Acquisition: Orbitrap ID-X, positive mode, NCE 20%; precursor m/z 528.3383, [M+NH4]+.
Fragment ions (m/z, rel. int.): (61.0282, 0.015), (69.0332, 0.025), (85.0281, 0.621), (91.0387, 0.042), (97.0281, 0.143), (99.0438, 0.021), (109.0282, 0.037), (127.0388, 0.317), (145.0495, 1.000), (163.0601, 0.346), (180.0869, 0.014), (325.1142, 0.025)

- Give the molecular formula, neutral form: C24H46O11
- Assigned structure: CCCCCCCCCCCCOC1OC(CO)C(OC2OC(CO)C(O)C(O)C2O)C(O)C1O
